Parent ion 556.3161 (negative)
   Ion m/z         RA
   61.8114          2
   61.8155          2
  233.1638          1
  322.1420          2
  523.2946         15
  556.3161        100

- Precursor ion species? [M-H]-
- What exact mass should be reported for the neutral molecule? 557.3254
- Neutral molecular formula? C34H43N3O4
- Main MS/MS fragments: 523.2946 C34H39N2O3-
- SMILES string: Cc1cc(CCCC(CC(=O)NO)C(=O)NC(C(=O)NC(C)c2ccccc2)C(C)(C)C)ccc1-c1ccccc1
- Instrument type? Orbitrap ID-X
- CE: NCE 20
